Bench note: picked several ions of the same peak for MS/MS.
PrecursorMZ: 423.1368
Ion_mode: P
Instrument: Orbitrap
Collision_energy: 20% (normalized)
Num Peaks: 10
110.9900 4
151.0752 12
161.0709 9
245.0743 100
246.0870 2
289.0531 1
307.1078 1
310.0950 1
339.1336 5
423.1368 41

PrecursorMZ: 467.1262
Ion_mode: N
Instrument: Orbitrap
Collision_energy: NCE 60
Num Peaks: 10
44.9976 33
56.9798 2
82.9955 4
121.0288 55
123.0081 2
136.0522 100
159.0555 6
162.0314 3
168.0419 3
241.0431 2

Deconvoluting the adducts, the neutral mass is 422.1295 from 423.1368 as [M+H]+, 422.1280 from 467.1262 as [M+HCOO]-.
{"formula": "C23H22N2O4S", "fragments": "from the [M+HCOO]- precursor, 159.0555 C9H7N2O-, 136.0522 C8H8O2-, 121.0288 C7H5O2-, 82.9955 C4H3S-", "smiles": "COc1ccc(CC(=O)Nc2ccc3c(c2)N(C(=O)c2cccs2)CC3)cc1OC"}
